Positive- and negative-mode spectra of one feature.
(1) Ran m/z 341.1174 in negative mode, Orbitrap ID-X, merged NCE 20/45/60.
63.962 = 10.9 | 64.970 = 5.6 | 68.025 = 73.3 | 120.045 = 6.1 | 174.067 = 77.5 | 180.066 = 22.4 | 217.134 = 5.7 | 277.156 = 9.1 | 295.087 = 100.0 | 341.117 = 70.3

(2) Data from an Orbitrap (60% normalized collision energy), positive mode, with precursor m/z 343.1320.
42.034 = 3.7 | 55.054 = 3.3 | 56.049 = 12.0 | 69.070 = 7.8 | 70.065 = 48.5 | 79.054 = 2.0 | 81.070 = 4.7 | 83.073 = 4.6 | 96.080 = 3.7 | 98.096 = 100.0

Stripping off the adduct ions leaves 342.1247 from 341.1174 as [M-H]-; 342.1247 from 343.1320 as [M+H]+.
1. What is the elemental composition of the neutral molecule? C15H22N2O5S
2. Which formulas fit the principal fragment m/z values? from the [M+H]+ precursor, 98.096 C6H12N+, 81.070 C6H9+, 70.065 C4H8N+, 69.070 C5H9+, 56.049 C3H6N+
3. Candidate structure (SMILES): O=C(OC)c1ccc(S(=O)(=O)NC2CCCNC2C)cc1OC
